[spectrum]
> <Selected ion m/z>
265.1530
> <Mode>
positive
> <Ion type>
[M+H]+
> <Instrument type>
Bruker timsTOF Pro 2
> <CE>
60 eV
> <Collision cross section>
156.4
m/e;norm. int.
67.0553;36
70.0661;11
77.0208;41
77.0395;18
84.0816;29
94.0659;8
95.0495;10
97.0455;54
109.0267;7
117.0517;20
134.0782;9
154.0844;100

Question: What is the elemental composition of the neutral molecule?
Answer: C12H19F3N2O
Question: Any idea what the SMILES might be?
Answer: NC1CCCC1C(=O)N1CCCC(C(F)(F)F)C1
